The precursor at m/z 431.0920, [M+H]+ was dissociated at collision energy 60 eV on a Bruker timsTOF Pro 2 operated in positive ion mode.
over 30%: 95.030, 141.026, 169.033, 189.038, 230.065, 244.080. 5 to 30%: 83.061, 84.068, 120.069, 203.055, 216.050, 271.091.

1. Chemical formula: C16H14F4N6O2S
2. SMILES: O=S(=O)(c1cccc(F)c1)N1CCN(c2ccc3nnc(C(F)(F)F)n3n2)CC1
